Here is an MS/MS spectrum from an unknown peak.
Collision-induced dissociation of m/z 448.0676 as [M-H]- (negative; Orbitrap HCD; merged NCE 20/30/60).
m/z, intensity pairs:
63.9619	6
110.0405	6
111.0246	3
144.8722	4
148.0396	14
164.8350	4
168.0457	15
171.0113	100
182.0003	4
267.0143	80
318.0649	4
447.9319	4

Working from [M-H]-: M = 448.0676 + 1.0073 = 449.0749 Da.
Taking C21H20FNO5S2 from the 171 candidates at 5 ppm (-4.0 ppm error, RDBE 12).
Major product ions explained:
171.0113 C7H7O3S-, loss of C14H12FNO2S
148.0396 C8H6NO2-, loss of C13H13FO3S2
63.9619 O2S-, loss of C21H19FNO3S
The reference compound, COc1ccc(S(=O)(=O)C(CNC(=O)COc2ccccc2F)c2cccs2)cc1, has the formula C21H20FNO5S2.
